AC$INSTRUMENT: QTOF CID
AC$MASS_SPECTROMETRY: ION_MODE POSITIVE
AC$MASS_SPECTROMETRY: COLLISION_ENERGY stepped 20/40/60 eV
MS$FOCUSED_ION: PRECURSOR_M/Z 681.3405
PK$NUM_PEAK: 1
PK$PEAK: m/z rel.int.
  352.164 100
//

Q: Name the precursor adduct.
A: [2M+Na]+
Q: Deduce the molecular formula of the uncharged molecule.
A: C18H23N3O3
Q: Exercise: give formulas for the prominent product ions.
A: 352.164 C18H23N3NaO3+
